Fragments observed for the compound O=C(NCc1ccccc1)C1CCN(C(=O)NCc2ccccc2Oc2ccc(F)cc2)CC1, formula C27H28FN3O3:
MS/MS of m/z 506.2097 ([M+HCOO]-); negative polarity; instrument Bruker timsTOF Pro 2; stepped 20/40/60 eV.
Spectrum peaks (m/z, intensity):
mz: [217.1350,460.2037,506.2102]
intensity: [100,19,7]
CCS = 221.7
